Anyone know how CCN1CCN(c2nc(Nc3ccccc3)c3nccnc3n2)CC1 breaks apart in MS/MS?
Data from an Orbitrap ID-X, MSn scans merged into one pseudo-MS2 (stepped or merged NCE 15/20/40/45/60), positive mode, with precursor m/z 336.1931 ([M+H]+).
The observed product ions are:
56.0492 : 27
94.0649 : 20
98.0961 : 46
145.0507 : 22
199.0850 : 21
222.0775 : 24
223.0977 : 79
248.0929 : 59
265.1194 : 657
291.1353 : 118
336.1926 : 1000
